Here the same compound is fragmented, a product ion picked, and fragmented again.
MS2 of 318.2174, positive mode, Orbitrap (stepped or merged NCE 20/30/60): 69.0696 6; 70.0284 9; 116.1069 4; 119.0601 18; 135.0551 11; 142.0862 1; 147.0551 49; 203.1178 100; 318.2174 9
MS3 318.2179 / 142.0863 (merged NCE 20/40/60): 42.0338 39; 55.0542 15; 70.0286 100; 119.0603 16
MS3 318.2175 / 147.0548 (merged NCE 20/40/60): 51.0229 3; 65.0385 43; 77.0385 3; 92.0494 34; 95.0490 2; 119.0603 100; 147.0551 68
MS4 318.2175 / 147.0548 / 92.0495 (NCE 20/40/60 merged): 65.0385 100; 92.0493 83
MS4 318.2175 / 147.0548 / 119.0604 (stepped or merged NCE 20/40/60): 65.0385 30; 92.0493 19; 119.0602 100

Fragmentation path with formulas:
C18H28N3O2+, minus C11H16N2 gives C7H12NO2+
C18H28N3O2+, minus C10H21NO gives C8H7N2O+, minus C2HNO gives C6H6N+
C18H28N3O2+, minus C10H21NO gives C8H7N2O+, minus CO gives C7H7N2+
Adduct: [M+H]+
Formula: C18H27N3O2
Smiles: O1CCN(C(=O)Nc2ccccc2N2CCCCC2)CC(C)C1
